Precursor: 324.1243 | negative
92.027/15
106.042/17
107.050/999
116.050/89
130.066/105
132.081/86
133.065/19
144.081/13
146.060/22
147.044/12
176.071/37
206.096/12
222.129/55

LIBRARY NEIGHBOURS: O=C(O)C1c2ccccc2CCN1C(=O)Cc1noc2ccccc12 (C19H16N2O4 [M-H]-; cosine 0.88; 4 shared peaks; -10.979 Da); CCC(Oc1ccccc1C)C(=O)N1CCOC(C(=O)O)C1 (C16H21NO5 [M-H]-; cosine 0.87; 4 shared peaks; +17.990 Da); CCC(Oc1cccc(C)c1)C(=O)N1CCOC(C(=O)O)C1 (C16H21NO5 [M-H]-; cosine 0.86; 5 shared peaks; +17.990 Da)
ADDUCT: [M-H]-
FORMULA: C19H19NO4
PRECURSOR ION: C19H18NO4-
FRAGMENTS: 222.129 C16H16N-; 176.071 C10H10NO2-; 132.081 C9H10N-; 130.066 C9H8N-; 116.050 C8H6N-; 107.050 C7H7O-
SMILES: Cc1cccc(OCC(=O)N2CC(CC(=O)O)c3ccccc32)c1
INSTRUMENT: Bruker timsTOF Pro 2
COLLISION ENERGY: 40 eV
CCS: 180.8
